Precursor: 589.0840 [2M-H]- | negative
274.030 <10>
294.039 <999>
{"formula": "C9H14FN3O3S2", "fragments": "294.039 C9H13FN3O3S2-", "instrument": "Bruker timsTOF Pro 2", "collision_energy": "20 eV", "ccs": "216.9"}
